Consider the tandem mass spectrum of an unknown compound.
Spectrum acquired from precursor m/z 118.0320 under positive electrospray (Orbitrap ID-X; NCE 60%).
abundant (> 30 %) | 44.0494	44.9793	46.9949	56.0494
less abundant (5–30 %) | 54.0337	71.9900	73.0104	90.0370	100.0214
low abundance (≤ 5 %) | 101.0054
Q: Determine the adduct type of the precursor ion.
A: [M+H]+
Q: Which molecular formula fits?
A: C4H7NOS
Q: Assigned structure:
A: NC1CCSC1=O
Q: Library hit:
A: Homocysteine thiolactone
